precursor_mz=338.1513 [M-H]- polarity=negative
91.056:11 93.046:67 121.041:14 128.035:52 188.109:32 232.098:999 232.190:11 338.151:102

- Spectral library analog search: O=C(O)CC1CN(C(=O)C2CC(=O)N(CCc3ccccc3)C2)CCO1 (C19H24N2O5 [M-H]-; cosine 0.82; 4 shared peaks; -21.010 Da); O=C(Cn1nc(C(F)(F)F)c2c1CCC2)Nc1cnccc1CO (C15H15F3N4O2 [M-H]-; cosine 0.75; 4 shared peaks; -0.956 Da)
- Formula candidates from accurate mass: C19H21N3O3 (+0.8 ppm), C9H19F2N9O3 (+2.0 ppm), C18H26ClNO3 (-4.6 ppm), C19H24ClF2N (+6.0 ppm), C14H19F2N7O (-9.8 ppm); 45 CHNOPSFCl formulas within 10 ppm
- MolecularFormula: C19H21N3O3
- Annotate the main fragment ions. 188.109 C12H14NO-, 93.046 C5H5N2-
- Elucidated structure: O=C(Nc1cnccc1CO)C1CC(=O)N(CCc2ccccc2)C1
- Which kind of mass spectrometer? Bruker timsTOF Pro 2
- Which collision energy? 20/40/60 eV combined
- Collision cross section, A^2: 185.3
